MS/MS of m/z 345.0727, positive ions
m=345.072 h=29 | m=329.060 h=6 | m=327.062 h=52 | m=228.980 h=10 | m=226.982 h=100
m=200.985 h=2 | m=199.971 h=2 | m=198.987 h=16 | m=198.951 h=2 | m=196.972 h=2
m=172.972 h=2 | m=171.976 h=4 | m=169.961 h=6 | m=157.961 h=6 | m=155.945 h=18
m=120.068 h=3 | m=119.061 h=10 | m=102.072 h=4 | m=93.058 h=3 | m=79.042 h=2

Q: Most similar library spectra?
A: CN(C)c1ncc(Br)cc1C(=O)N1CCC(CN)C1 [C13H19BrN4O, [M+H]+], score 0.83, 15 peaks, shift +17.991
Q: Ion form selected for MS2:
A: [M+H]+
Q: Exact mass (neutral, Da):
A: 344.0648
Q: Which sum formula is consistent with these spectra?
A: C13H18BrFN4O
Q: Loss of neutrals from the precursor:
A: H2O (water) to 327.062
Q: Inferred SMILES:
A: CN(C)c1ncc(Br)cc1C(=O)NCC1CC(F)CN1
Q: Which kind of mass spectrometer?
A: Bruker timsTOF Pro 2
Q: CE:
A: stepped 20/40/60 eV
Q: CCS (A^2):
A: 167.8
